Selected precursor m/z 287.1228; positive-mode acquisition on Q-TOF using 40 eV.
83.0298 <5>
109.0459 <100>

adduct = [M+H]+
candidate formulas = C11H13F3N6 (+0.5 ppm), C13H19FN2O2S (+1.4 ppm), C11H24FO3PS (-4.4 ppm), C13H14N6O2 (-8.0 ppm), C10H23O7P (-9.1 ppm); 32 CHNOPSFCl formulas within 10 ppm
formula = C13H19FN2O2S
precursor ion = C13H20FN2O2S+
diagnostic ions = 109.0459 = fluorobenzyl
smiles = c1(F)ccc(CN2CCC(NS(C)(=O)=O)CC2)cc1
name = N-{1-[(4-fluorophenyl)methyl]piperidin-4-yl}methanesulfonamide
